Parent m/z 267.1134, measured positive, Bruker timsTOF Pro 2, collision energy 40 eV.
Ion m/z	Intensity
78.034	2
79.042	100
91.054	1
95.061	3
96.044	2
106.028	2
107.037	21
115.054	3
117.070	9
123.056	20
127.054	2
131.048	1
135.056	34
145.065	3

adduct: [M+H]+
candidate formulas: C16H14N2O2 (+2.2 ppm), C8H18N4O4S (+4.7 ppm), C11H14F4N2O (+7.1 ppm), C11H20FO4P (-8.3 ppm), C9H19FN4S2 (+9.8 ppm); 20 CHNOPSFCl formulas within 10 ppm
formula: C16H14N2O2
precursor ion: C16H15N2O2+
rdbe: 11
smiles: O=C(NCCc1cc2ccccc2o1)c1ccncc1
